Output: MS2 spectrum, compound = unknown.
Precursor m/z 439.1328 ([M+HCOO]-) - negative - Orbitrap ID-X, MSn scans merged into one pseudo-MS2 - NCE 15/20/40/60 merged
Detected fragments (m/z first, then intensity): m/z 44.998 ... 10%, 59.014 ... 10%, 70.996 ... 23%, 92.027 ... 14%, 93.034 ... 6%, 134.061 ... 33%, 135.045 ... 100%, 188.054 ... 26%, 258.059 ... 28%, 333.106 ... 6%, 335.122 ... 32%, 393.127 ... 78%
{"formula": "C22H22N2O3S", "smiles": "CC(=O)c1ccc(OCC(=O)NCc2sc(-c3ccccc3C)nc2C)cc1"}
